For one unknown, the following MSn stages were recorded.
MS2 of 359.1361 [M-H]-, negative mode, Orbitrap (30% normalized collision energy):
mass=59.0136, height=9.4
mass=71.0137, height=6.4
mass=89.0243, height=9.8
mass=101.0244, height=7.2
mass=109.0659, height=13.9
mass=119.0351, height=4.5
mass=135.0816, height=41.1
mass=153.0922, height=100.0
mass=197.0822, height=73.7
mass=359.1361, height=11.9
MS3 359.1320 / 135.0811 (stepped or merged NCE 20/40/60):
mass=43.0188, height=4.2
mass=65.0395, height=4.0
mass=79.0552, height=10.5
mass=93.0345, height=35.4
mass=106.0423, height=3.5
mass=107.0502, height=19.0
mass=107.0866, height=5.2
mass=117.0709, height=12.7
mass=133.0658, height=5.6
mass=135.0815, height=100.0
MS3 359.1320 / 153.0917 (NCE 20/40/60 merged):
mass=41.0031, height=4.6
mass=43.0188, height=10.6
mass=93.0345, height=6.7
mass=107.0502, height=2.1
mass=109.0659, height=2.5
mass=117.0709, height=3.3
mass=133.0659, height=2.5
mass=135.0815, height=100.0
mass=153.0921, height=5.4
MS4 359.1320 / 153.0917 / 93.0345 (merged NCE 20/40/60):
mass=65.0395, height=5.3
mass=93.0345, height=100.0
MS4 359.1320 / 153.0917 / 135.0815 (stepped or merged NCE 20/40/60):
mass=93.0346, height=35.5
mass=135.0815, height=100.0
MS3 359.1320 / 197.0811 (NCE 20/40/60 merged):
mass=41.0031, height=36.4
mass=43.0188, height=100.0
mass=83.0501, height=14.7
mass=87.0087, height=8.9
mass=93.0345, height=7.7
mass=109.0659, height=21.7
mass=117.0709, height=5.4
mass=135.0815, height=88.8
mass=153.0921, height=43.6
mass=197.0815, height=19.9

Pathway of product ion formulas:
C16H23O9-, minus C7H12O8 gives C9H11O-
C16H23O9-, minus C7H10O7 gives C9H13O2-, minus C3H8O gives C6H5O-
C16H23O9-, minus C7H10O7 gives C9H13O2-, minus H2O gives C9H11O-
C16H23O9-, minus C6H10O5 gives C10H13O4-
Formula: C16H24O9
Class: Prenol lipids / Terpene glycosides
Np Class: Terpenoids / Monoterpenoids / Iridoids monoterpenoids
Smiles: CC1CCC2C(C(=O)O)=COC(OC3OC(CO)C(O)C(O)C3O)C12
Name: 8-Epideoxyloganic acid
Reported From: Argylia radiata, Nepeta cataria, Pedicularis verticillata, among others
